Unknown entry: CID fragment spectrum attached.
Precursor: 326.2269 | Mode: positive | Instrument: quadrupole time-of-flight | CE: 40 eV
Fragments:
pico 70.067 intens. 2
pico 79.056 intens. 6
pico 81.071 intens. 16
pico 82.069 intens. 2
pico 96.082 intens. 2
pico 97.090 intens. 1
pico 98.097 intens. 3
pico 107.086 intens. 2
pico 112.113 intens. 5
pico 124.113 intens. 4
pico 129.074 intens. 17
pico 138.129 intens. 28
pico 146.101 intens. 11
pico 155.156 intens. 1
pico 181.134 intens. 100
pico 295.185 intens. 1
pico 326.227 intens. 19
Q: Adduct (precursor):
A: [M+H]+
Q: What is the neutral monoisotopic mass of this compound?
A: 325.2188
Q: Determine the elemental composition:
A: C17H31N3OS
Q: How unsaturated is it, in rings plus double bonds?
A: 4
Q: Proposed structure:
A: C1CC2CC(NC(=O)NC3CCCCC3SC)CC(C1)N2C
